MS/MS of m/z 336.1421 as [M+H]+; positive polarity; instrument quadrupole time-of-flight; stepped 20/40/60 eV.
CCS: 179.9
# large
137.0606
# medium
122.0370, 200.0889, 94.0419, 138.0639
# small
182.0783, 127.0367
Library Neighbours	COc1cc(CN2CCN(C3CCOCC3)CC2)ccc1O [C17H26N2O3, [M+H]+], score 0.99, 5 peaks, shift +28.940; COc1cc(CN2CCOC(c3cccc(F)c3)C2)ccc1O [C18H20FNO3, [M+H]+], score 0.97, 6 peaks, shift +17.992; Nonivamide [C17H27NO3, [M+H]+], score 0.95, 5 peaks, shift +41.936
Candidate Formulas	C18H19F2NO3 (+4.5 ppm), C8H17F4N7O3 (+5.7 ppm), C9H23ClFN5O5 (-7.0 ppm), C10H21N7O4S (-8.2 ppm), C12H24F3NO4S (-8.9 ppm); 50 CHNOPSFCl formulas within 10 ppm
Formula	C18H19F2NO3
Fragments	200.0889 C10H12F2NO+
Rdbe	9
Smiles	COc1cc(CN2CCOC(c3ccc(F)cc3F)C2)ccc1O
